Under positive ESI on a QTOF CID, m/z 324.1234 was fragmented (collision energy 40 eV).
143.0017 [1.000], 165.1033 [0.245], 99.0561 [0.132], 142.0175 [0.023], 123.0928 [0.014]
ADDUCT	[M+H]+
CANDIDATE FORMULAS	C7H17F4N7OS (+3.0 ppm), C14H18ClN5O2 (+3.8 ppm), C13H22ClNO6 (+7.9 ppm); 52 CHNOPSFCl formulas within 10 ppm
FORMULA	C14H18ClN5O2
FRAGMENTS	143.0017 C5H4ClN2O+, 99.0561 C4H7N2O+
GROUPS	amide; pyrazole; aryl chloride
SMILES	Cc1nnc(CC2CCC(NC(=O)c3nn(C)cc3Cl)C2)o1
